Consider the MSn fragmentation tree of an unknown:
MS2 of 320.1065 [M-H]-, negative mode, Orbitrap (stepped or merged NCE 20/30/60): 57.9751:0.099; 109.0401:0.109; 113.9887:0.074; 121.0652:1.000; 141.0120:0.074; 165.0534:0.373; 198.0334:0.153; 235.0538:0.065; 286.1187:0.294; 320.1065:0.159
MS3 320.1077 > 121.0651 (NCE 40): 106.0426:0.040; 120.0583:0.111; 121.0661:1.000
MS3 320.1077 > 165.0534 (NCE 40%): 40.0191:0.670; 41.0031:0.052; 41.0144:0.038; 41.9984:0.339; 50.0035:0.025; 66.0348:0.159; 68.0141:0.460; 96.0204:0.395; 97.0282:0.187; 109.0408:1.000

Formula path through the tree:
C15H18N3O3S- -(C7H9N3O2S)-> C8H9O-
{"formula": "C15H19N3O3S", "smiles": "Cc1cccc(C)c1OCC(=O)NNC(=S)NC(=O)C1CC1", "name": "N-({2-[(2,6-dimethylphenoxy)acetyl]hydrazino}carbothioyl)cyclopropanecarboxamide"}
